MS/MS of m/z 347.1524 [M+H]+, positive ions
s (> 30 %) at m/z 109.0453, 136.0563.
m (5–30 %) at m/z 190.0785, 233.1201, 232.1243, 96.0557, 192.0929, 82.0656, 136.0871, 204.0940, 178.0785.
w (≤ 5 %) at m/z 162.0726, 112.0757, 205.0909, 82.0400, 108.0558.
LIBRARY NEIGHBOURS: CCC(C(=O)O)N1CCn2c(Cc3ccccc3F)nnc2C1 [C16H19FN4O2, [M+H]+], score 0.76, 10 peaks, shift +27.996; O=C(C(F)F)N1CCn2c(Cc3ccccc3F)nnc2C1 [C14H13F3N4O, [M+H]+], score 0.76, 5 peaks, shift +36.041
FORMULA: C17H19FN4O3
DIAGNOSTIC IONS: 109.0453 = fluorobenzyl
RDBE: 10
SMILES: CC(C)(C(=O)O)C(=O)N1CCn2c(Cc3ccccc3F)nnc2C1
INSTRUMENT: Bruker timsTOF Pro 2
COLLISION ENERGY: 60 eV
CCS: 177.9
